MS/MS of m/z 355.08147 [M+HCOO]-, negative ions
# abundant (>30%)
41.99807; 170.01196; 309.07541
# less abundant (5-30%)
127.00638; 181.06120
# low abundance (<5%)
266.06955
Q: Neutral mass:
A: 310.0833
Q: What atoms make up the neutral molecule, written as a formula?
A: C13H15ClN4O3
Q: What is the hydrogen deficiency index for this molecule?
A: 8
Q: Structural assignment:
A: CC(C)N1C(=O)CC(NC(=O)Nc2cncc(Cl)c2)C1=O
Q: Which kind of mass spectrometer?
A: Orbitrap ID-X
Q: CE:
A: NCE 20
